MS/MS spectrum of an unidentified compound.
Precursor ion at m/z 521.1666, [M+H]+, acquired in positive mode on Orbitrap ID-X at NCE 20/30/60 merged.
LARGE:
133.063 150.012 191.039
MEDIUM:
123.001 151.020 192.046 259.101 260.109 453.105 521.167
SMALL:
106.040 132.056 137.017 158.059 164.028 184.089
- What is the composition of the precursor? C27H29N4O3S2+
- Determine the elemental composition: C27H28N4O3S2
- Give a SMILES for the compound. Cc1cc(OCc2nnc(SC3CCCC3)n2-c2cccnc2)ccc1-c1ccc(S(C)(=O)=O)cc1
